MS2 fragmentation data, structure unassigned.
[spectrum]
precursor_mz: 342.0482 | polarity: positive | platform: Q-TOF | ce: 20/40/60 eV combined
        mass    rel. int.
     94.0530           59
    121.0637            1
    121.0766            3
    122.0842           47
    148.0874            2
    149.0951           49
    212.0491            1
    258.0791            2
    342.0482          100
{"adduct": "[M+H]+", "fragments": "122.0842 C7H10N2+, 121.0766 C7H9N2+, 94.0530 C5H6N2+", "formula": "C14H13ClFN3O2S", "rdbe": "9", "groups": "aniline nitrogen, sulfonamide, benzene ring, aryl fluoride, aryl chloride", "smiles": "O=S(=O)(Nc1cnc2c(n1)CCCC2)c1c(F)cccc1Cl"}
